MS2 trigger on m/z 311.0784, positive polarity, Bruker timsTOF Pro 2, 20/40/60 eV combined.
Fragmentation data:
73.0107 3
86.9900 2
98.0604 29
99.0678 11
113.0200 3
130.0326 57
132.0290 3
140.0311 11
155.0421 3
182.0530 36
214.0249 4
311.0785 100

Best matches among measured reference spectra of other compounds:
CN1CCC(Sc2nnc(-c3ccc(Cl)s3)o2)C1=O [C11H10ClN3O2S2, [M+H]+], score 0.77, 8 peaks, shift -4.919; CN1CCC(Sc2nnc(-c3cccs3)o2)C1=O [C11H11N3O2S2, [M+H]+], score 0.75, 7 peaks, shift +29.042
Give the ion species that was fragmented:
[M+H]+
Formula:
C13H12F2N4OS
Q: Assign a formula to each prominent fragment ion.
182.0530 C8H6F2N3+, 130.0326 C5H8NOS+, 98.0604 C5H8NO+
Canonical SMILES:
CN1CCC(Sc2n[nH]c(-c3cc(F)cc(F)c3)n2)C1=O
Chemical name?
3-{[5-(3,5-difluorophenyl)-1H-1,2,4-triazol-3-yl]sulfanyl}-1-methylpyrrolidin-2-one
